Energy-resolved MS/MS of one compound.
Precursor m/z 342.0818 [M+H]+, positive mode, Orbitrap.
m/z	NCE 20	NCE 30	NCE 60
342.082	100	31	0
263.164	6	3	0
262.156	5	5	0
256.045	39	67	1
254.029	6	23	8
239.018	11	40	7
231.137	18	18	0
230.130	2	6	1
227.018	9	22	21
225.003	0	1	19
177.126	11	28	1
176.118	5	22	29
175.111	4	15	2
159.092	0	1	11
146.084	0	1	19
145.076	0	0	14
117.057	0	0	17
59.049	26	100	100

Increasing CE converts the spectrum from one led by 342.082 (C14H21BrN3O2+) to one led by 59.049 (C3H7O+).
Fragment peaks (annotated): 256.045 C10H15BrN3+, 254.029 C10H13BrN3+, 239.018 C10H12BrN2+, 231.137 C13H17N3O+, 227.018 C9H12BrN2+, 225.003 C9H10BrN2+, 176.118 C10H14N3+, 159.092 C10H11N2+
Identify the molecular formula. C14H20BrN3O2
Inferred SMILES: COC(C)C(=O)N1CCc2c(Br)cnc(N(C)C)c2C1
Best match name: 1-[5-bromo-8-(dimethylamino)-1,2,3,4-tetrahydro-2,7-naphthyridin-2-yl]-2-methoxypropan-1-one
